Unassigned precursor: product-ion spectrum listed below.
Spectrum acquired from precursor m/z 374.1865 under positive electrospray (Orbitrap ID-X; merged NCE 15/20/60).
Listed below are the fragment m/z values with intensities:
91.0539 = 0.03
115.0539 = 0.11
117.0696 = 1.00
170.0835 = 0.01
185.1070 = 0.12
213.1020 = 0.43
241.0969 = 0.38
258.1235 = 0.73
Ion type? [M+H]+
Which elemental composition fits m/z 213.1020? C13H13N2O+
What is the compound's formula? C23H23N3O2
Note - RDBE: 14
Report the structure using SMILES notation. c1ccc2c(c1)CCC2NC(=O)CN1C(=O)C2CCCC2=Nc2ccccc21
